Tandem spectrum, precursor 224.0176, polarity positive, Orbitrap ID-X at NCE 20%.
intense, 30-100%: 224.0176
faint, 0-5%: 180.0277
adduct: [M+H]+
formula: C10H6FNO2S
neutral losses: CO2 (carbon dioxide) to 180.0277
name: 2-(2-fluorophenyl)-1,3-thiazole-5-carboxylic acid
smiles: c1ccc(F)c(-c2ncc(C(=O)O)s2)c1
